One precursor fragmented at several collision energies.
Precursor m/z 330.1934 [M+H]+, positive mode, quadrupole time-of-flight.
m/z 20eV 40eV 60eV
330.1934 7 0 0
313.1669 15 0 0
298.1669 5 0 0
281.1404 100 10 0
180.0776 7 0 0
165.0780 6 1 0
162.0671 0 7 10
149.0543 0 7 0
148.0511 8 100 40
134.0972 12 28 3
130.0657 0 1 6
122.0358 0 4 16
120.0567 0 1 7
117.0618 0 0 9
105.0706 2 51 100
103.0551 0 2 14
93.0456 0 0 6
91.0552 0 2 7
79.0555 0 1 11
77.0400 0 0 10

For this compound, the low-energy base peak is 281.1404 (C16H17N4O+) and the high-energy base peak is 105.0706 (C8H9+).
Q: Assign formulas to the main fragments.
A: 313.1669 C17H21N4O2+; 281.1404 C16H17N4O+; 162.0671 C8H8N3O+; 148.0511 C7H6N3O+; 134.0972 C9H12N+; 122.0358 C5H4N3O+; 105.0706 C8H9+; 103.0551 C8H7+
Q: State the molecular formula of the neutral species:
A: C17H23N5O2
Q: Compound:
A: 6-{[(2-methoxy-2-phenylethyl)amino]methyl}-4H,5H,6H,7H-pyrazolo[1,5-a]pyrimidine-3-carboxamide
Q: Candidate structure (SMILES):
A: COC(CNCC1CNc2c(C(N)=O)cnn2C1)c1ccccc1
